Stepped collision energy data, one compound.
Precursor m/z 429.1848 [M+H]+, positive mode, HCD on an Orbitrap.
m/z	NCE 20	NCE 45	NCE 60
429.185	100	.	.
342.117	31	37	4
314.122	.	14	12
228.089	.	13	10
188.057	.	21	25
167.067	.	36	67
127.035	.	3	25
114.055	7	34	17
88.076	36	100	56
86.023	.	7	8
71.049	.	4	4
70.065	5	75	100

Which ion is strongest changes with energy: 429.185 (C21H23F2N6O2+) at the low end, 70.065 (C4H8N+) at the high end.
1. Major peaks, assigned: 342.117 C17H14F2N5O+; 314.122 C16H14F2N5+; 228.089 C11H10N5O+; 188.057 C8H6N5O+; 167.067 C10H9F2+; 127.035 C7H5F2+; 114.055 C5H8NO2+; 88.076 C4H10NO+
2. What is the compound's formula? C21H22F2N6O2
3. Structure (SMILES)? O=C(Nc1cnn2ccc(N3CCCC3c3cc(F)ccc3F)nc12)N1CCC(O)C1
4. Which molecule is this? Larotrectinib
